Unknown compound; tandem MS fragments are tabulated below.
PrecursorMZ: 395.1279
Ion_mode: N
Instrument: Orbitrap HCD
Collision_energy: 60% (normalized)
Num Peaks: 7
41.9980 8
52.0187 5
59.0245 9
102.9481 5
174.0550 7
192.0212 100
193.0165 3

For [M-H]- the neutral molecule weighs 395.1279 + 1.0073 = 396.1352.
formula_candidates=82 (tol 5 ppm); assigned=C21H21ClN4O2; error=-0.3 ppm; rdbe=13
Taking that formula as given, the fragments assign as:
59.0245 CH3N2O-, loss of C20H17ClN2O
52.0187 C3H2N-, loss of C18H18ClN3O2
41.9980 CNO-, loss of C20H20ClN3O; cyanate
Assign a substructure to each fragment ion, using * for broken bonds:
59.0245 *NC(=O)N*
Match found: C21H21ClN4O2 / Cc1cc2cc(CNC(=O)NC3CC(=O)N(c4ccc(Cl)cc4)C3)ccc2[nH]1
